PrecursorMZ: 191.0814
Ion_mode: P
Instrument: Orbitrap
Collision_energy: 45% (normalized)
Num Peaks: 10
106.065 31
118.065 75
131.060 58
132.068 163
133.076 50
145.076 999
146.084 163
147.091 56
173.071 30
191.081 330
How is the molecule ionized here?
[M+H]+
Neutral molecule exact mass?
190.0742
Give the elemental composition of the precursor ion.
C10H11N2O2+
Fragmentation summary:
146.084 C9H10N2+, 145.076 C9H9N2+, 132.068 C8H8N2+
Label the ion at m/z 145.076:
C9H9N2+
Mass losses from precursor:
CH2O2 (formic acid (or H2O + CO)) to 145.076
Best-fit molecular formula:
C10H10N2O2
Rings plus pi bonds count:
7
Which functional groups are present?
carboxylic acid; benzene ring; imidazole
Proposed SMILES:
Cc1ccc2c(c1)ncn2CC(=O)O
